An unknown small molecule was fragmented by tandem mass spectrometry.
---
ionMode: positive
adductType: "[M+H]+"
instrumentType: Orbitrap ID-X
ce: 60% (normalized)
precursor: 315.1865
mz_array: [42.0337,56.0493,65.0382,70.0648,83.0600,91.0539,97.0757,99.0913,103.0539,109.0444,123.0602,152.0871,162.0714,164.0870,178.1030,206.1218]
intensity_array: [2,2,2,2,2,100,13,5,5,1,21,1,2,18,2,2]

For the [M+H]+ case the neutral comes to 315.1865 - 1.0073 = 314.1792 Da.
Mass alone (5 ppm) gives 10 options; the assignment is C19H23FN2O, error -0.7 ppm, RDBE 9.
Subformula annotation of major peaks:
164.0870 C10H11FN+, loss of C9H13NO
123.0602 C8H8F+, loss of C11H16N2O
103.0539 C8H7+, loss of C11H17FN2O
99.0913 C5H11N2+, loss of C14H13FO
97.0757 C5H9N2+, loss of C14H15FO
91.0539 C7H7+, loss of C12H17FN2O; benzyl/tropylium
Give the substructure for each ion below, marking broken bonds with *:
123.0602 *CC(*)c1ccc(F)cc1
91.0539 *Cc1ccccc1
Pretty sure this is c1cccc(CN2CCN(CC(O)c3ccc(F)cc3)CC2)c1 - formula checks out as C19H23FN2O.
